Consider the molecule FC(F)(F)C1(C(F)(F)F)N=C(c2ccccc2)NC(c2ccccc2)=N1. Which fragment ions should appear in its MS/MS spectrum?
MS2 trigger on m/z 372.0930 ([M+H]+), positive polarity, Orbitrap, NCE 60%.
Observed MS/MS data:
strong (>30%): 104.049 [C7H6N+]
medium (5-30%): 207.023 227.029
weak (<5%): 95.049 180.049 [C9H6F2N2+]
